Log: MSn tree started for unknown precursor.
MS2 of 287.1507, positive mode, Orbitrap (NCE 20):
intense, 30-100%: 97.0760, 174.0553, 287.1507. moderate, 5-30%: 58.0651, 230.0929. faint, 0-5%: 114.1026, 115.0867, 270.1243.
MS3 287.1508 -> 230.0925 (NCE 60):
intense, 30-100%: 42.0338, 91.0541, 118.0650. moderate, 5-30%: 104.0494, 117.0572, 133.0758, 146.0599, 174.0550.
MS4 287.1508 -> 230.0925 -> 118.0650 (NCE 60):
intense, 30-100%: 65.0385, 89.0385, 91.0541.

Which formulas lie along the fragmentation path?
C15H19N4O2+ -(C3H7N)-> C12H12N3O2+ -(C4H4N2O2)-> C8H8N+
ADDUCT: [M+H]+
FORMULA: C15H18N4O2
NAME: 6-{3-[2-(methylamino)propyl]-1,2,4-oxadiazol-5-yl}-1,2,3,4-tetrahydroquinolin-2-one
SMILES: CNC(C)Cc1noc(-c2ccc3c(c2)CCC(=O)N3)n1
